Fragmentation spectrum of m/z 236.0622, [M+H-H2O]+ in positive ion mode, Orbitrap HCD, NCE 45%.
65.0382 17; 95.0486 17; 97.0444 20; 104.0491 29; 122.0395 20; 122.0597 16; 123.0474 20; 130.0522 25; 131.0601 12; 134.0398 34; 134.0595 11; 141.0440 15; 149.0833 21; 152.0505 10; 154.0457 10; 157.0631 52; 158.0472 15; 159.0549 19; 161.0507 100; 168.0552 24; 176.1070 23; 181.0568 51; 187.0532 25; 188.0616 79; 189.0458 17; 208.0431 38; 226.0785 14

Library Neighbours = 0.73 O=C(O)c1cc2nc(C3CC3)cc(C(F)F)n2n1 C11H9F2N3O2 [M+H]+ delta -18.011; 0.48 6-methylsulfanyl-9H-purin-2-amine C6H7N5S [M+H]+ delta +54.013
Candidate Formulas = C8H16ClN3O2S (+1.2 ppm), C7H16N3O3PS (+1.9 ppm), C11H9F2N3O2 (-3.1 ppm), C6H12FN5O3S (+4.0 ppm), C6H15N5O2S2 (-4.9 ppm); 8 CHNOPSFCl formulas within 5 ppm
Formula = C11H9F2N3O2
Rdbe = 8
Smiles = O=C(O)c1cnn2c(C(F)F)cc(C3CC3)nc12
Name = 5-cyclopropyl-7-(difluoromethyl)pyrazolo[1,5-a]pyrimidine-3-carboxylic acid
